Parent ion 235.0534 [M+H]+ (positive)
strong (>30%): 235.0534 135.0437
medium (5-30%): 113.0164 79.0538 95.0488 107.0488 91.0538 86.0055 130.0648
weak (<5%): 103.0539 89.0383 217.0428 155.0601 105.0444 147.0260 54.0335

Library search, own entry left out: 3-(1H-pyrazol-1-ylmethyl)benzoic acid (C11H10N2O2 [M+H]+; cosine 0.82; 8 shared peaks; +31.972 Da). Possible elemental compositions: C11H10N2O2S (-0.7 ppm), C8H14ClF3S (+1.9 ppm), C6H11ClN6S (+2.9 ppm), C6H13F2O5P (-3.2 ppm), C6H13F3N2S2 (-4.7 ppm); 15 CHNOPSFCl formulas within 5 ppm. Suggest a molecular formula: C11H10N2O2S. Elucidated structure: Nc1ncc(Cc2cccc(C(=O)O)c2)s1. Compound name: 3-[(2-amino-1,3-thiazol-5-yl)methyl]benzoic acid. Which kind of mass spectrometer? Orbitrap ID-X. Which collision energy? stepped or merged NCE 20/45/60.
